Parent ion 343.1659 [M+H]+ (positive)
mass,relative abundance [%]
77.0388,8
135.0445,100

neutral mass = 342.1580
candidate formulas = C13H28Cl2N4O2 (-0.9 ppm), C19H22N2O4 (+1.9 ppm), C9H26N8O2S2 (-9.9 ppm); 56 CHNOPSFCl formulas within 10 ppm
formula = C19H22N2O4
rdbe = 10
groups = amide; methoxy; benzene ring; furan
smiles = COc1ccccc1C(=O)N1CCCN(C(=O)c2occc2C)CC1
instrument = Bruker timsTOF Pro 2
collision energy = 40 eV
ccs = 173.8
